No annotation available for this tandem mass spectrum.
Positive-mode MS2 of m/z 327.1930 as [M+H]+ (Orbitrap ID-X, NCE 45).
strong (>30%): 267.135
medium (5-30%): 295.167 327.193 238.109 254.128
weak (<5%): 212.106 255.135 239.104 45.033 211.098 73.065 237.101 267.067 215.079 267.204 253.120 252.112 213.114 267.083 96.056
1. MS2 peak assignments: 295.167 C16H19N6+, 267.135 C14H15N6+, 255.135 C13H15N6+, 238.109 C13H12N5+
2. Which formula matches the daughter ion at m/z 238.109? C13H12N5+
3. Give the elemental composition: C17H22N6O
4. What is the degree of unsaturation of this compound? 10
5. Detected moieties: methoxy; aniline nitrogen; benzene ring; pyrazole; pyrimidine
6. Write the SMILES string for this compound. COCCCNc1nc(Nc2ccccc2C)c2cnn(C)c2n1
